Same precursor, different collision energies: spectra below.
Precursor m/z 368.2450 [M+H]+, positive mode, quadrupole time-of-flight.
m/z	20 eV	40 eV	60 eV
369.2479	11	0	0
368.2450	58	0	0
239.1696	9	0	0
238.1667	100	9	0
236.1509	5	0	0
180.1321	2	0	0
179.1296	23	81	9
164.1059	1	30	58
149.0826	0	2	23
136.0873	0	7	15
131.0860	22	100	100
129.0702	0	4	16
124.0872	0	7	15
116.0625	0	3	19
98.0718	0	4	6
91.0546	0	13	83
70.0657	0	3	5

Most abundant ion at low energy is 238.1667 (C11H20N5O+); at high energy it is 131.0860 (C10H11+).
Fragments	238.1667 C11H20N5O+, 179.1296 C9H15N4+, 164.1059 C10H14NO+, 149.0826 C7H9N4+, 136.0873 C7H10N3+, 131.0860 C10H11+, 129.0702 C10H9+, 124.0872 C6H10N3+
Formula	C21H29N5O
Smiles	O=C(CN1CCN(c2cc(C)[nH]n2)CC1)N(C)C1CCCc2ccccc21
